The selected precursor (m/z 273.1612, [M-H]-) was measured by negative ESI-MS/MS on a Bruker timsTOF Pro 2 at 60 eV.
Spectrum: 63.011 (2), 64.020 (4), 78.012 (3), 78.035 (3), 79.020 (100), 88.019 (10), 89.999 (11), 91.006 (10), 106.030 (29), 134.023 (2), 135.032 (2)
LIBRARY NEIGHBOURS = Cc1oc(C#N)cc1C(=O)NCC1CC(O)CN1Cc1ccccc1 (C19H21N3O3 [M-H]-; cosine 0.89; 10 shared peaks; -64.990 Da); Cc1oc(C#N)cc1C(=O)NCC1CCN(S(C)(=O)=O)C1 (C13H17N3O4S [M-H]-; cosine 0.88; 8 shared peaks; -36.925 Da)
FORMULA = C16H22N2O2
PRECURSOR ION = C16H21N2O2-
SMILES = CCC1CCC(CNC(=O)c2cc(C#N)oc2C)CC1
